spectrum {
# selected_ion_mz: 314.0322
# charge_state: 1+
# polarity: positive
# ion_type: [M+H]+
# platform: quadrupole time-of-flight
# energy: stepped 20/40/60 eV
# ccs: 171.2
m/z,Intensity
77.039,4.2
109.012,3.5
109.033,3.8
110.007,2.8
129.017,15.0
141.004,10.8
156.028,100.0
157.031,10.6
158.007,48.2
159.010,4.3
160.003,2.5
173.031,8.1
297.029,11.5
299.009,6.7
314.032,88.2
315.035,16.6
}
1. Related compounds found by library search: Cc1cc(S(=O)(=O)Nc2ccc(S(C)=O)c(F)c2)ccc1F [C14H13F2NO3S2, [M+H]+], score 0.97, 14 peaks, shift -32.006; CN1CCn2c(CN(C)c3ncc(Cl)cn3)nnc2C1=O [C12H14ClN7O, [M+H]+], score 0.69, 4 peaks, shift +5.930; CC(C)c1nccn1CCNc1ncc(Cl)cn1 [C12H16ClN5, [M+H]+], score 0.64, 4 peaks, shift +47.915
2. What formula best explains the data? C13H12FNO3S2
3. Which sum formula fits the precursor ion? C13H13FNO3S2+
4. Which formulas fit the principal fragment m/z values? 158.007 C6H5FNOS+, 156.028 C7H7FNS+, 129.017 C6H6FS+
5. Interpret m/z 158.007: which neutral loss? C7H8O2S
6. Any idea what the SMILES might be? CS(=O)c1ccc(NS(=O)(=O)c2ccccc2)cc1F
7. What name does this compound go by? N-(3-fluoro-4-methanesulfinylphenyl)benzenesulfonamide
